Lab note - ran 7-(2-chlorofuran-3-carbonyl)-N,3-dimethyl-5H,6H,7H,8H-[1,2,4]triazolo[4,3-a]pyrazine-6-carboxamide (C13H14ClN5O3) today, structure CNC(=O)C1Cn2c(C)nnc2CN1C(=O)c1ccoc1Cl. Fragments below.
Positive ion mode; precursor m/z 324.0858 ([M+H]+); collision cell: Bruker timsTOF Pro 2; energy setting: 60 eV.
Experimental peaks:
S [> 30 %]: 128.9745,86.9642 | M [5–30 %]: 72.9850,100.9796,96.0564,142.0063 | W [≤ 5 %]: 114.0117
